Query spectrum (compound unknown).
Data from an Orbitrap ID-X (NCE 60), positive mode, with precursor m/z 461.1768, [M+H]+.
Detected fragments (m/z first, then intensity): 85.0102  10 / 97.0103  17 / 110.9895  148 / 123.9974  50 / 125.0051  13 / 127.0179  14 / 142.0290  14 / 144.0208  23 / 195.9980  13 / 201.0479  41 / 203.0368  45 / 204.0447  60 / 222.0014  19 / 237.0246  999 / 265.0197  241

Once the [M+H]+ adduct is accounted for, M = 461.1768 - 1.0073 = 460.1695 Da.
Elemental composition C23H29ClN4O2S (-1.0 ppm, RDBE 11), picked from 133 formulas within 5 ppm.
Taking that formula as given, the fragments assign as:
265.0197 C12H10ClN2OS+, loss of C11H20N2O
237.0246 C11H10ClN2S+, loss of C12H20N2O2
201.0479 C11H9N2S+, loss of C12H21ClN2O2
110.9895 C5H3OS+, loss of C18H27ClN4O
Product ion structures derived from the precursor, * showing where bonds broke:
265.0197 *C(=O)c1ccc(CNc2cc(Cl)cnc2C)s1
237.0246 *c1ccc(CNc2cc(Cl)cnc2C)s1
201.0479 *c1cnc(C)c(NCc2ccc(*)s2)c1
110.9895 *C(=O)c1ccc(*)s1
Match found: C23H29ClN4O2S / N(C(=O)c1ccc(CNc2cc(Cl)cnc2C)s1)C(CC1CCCC1)C(=O)NC1CC1
